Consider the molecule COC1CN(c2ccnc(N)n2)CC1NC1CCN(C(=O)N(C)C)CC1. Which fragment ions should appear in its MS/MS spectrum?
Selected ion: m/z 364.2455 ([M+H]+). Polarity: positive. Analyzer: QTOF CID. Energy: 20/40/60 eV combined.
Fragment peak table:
72.045:16 <C3H6NO+>|84.082:7 <C5H10N+>|110.061:9 <C6H8NO+>|161.083:8 <C8H9N4+>|236.115:20|
319.189:6 <C15H23N6O2+>|364.247:100 <C17H30N7O2+>
